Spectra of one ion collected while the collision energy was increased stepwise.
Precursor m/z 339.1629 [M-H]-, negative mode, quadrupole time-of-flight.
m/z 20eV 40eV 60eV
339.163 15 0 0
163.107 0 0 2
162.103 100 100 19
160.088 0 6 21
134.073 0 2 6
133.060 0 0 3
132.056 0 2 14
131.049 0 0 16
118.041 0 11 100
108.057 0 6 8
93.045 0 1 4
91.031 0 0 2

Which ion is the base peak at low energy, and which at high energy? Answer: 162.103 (C9H12N3-) and 118.041 (C6H4N3-), respectively.
fragments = 162.103 C9H12N3-; 160.088 C9H10N3-; 132.056 C7H6N3-; 118.041 C6H4N3-
formula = C19H21FN4O
smiles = O=C(Nc1cccnc1N1CCCC1)NC1CCc2cc(F)ccc21
